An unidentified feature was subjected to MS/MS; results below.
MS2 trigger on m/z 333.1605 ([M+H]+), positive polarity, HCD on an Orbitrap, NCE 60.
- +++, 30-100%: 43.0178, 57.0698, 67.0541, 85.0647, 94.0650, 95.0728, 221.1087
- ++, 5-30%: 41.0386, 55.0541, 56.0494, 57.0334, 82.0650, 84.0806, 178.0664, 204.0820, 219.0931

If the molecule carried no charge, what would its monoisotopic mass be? 332.1536. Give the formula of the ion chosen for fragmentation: C18H22FN2O3+. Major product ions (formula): 221.1087 C12H14FN2O+; 95.0728 C6H9N+; 94.0650 C6H8N+; 85.0647 C5H9O+; 84.0806 C5H10N+; 67.0541 C5H7+; 57.0698 C4H9+; 43.0178 C2H3O+. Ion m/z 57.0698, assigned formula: C4H9+. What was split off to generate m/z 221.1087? C6H8O2. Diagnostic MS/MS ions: 84.0806 = tetrahydropyridinium (piperidine type), 57.0698 = butyl cation. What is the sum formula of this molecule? C18H21FN2O3. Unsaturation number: 9. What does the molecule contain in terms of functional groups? amide; benzene ring; piperidine; aryl fluoride. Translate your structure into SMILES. o1nc(C2CCN(C(=O)C3CCCOC3)CC2)c2ccc(F)cc12. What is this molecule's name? 6-fluoro-3-[1-(oxane-3-carbonyl)piperidin-4-yl]-1,2-benzoxazole.
